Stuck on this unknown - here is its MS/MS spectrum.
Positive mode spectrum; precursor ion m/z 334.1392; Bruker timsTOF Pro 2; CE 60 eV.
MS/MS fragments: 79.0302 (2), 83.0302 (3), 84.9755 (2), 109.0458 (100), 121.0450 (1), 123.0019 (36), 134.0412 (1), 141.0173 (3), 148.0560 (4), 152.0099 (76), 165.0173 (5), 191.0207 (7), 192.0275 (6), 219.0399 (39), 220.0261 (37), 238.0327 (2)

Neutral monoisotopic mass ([M+H]+): 334.1392 - 1.0073 = 333.1319 Da
Considering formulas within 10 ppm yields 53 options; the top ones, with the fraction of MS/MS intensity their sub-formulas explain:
C14H21F2N3O2S -1.0 ppm, 84%
C17H20FN3OS +2.4 ppm, 100%
C14H18F3N3O3 +5.7 ppm, 87%
C10H17F2N9S +7.1 ppm, 87%
Of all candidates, C17H20FN3OS explains the product ions best (+2.4 ppm, RDBE 9).
Identify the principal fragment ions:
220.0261 C11H7FNOS+, loss of C6H14N2
219.0399 C11H8FN2S+, loss of C6H13NO
192.0275 C10H7FNS+, loss of C7H14N2O
191.0207 C10H6FNS+, loss of C7H15N2O
109.0458 C7H6F+, loss of C10H15N3OS; fluorobenzyl
Substructure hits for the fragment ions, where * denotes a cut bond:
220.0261 *C(=O)c1csc(Cc2cccc(F)c2)n1
192.0275 *c1csc(Cc2cccc(F)c2)n1
191.0207 *c1csc(Cc2cccc(F)c2)n1
109.0458 *Cc1cccc(F)c1
The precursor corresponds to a C17H20FN3OS species with structure CC1(C)CN(C(=O)c2csc(Cc3cccc(F)c3)n2)CCN1.
